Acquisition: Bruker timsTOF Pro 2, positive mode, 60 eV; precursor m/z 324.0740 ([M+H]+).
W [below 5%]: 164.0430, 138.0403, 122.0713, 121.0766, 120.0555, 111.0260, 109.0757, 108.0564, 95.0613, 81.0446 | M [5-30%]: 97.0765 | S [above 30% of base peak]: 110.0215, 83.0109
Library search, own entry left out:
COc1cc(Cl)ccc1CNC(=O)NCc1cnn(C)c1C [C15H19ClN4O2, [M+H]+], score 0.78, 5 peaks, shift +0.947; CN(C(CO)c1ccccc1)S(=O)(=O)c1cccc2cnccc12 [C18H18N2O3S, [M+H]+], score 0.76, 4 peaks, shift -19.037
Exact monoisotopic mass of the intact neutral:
323.0664
Formula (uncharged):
C10H12F3N5O2S
Name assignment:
1,4-dimethyl-N-[1-(2,2,2-trifluoroethyl)-1H-pyrazol-4-yl]-1H-pyrazole-5-sulfonamide
Deduced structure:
Cc1cnn(C)c1S(=O)(=O)Nc1cnn(CC(F)(F)F)c1
